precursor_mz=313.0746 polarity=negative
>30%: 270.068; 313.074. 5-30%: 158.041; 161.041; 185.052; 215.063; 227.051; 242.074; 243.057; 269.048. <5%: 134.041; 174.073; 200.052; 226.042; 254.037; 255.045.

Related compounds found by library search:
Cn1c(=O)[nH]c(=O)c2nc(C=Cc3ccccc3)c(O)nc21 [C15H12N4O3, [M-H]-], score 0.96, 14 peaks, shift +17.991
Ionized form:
[M-H]-
Molecular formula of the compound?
C15H11FN4O3
Output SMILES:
Cn1c(=O)[nH]c(=O)c2nc(C=Cc3ccc(F)cc3)c(O)nc21
MS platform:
Bruker timsTOF Pro 2
Which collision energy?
40 eV
CCS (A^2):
173.3
